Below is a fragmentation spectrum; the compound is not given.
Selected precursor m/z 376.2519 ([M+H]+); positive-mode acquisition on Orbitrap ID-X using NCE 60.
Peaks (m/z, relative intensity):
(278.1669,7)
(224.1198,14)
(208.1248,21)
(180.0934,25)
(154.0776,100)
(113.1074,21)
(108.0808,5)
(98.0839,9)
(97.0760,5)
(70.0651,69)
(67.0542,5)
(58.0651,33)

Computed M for [M+H]+: 376.2519 - 1.0073 = 375.2446
5 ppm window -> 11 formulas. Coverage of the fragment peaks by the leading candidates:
C18H35FN3O2P -1.2 ppm, 90%
C22H34ClN3 +1.3 ppm, 85%
C20H33N5S -2.8 ppm, 93%
C20H30FN5O +3.2 ppm, 100%
With C20H30FN5O, the peak at m/z 224.1198 becomes C11H15FN3O+; with C20H33N5S it stays unassigned.
Record: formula C20H30FN5O; mass accuracy +3.2 ppm; RDBE 8; chosen by fragment support.
Major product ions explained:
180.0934 C9H11FN3+, loss of C11H20N2O
154.0776 C7H9FN3+, loss of C13H22N2O
113.1074 C6H13N2+, loss of C14H18FN3O
70.0651 C4H8N+, loss of C16H23FN4O
58.0651 C3H8N+, loss of C17H23FN4O
Annotation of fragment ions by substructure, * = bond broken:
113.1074 *CN1CCN(C)CC1
Note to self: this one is CCc1ncnc(N2CCC(OCC#CCN3CCN(C)CC3)CC2)c1F, C20H30FN5O.
